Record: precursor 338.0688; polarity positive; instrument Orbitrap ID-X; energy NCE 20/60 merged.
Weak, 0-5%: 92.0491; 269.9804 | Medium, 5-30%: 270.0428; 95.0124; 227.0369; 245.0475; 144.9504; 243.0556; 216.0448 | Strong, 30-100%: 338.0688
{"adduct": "[M+H]+", "formula": "C18H12ClN3O2", "smiles": "O=C(Nc1ccc(Cl)c(-c2nc3ccccc3[nH]2)c1)c1ccco1"}
